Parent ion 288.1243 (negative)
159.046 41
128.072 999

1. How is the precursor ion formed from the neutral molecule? [M-H]-
2. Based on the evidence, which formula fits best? C16H19NO4
3. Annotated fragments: 159.046 C10H7O2-; 128.072 C6H10NO2-
4. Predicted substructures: carboxylic acid, amide, benzene ring, pyrrolidine
5. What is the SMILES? O=C(O)CC1CCCN1C(=O)Cc1ccc2c(c1)CCO2
6. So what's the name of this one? 2-{1-[2-(2,3-dihydro-1-benzofuran-5-yl)acetyl]pyrrolidin-2-yl}acetic acid
7. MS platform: Bruker timsTOF Pro 2
8. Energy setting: 60 eV
9. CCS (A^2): 180.4
